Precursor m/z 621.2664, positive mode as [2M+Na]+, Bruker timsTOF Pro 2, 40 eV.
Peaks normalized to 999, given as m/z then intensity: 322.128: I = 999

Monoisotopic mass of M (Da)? 299.1382. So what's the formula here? C15H17N5O2.
